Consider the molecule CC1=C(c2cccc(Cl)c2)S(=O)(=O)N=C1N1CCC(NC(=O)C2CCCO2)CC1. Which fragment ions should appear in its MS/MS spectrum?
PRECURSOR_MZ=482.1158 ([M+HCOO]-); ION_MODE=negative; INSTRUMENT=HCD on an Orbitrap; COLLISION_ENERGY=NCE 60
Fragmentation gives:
41.9980 5% CNO- / 44.9977 100% / 63.9619 6% O2S- / 64.9698 2% HO2S- / 72.0086 6% C2H2NO2- / 84.0450 38% C4H6NO- / 96.0451 4% C5H6NO- / 110.0607 3% C6H8NO- / 113.0604 3% C6H9O2- / 114.0556 88% C5H8NO2- / 140.0713 23% C7H10NO2- / 151.0317 4% C9H8Cl- / 168.1027 4% C9H14NO2- / 176.0271 2% C10H7ClN- / 216.0583 3% C13H11ClN- / 255.0002 16% C10H8ClN2O2S- / 306.0244 8%
